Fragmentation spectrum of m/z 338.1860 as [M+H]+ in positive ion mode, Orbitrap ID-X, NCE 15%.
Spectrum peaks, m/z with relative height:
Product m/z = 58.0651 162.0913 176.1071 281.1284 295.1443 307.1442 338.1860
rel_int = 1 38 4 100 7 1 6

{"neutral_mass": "337.1790", "formula": "C20H23N3O2", "fragments": "295.1443 C18H19N2O2+, 281.1284 C17H17N2O2+, 176.1071 C11H14NO+, 162.0913 C10H12NO+", "name": "Phenserine", "smiles": "c1c(OC(=O)Nc2ccccc2)ccc2c1C1(C)CCN(C)C1N2C"}
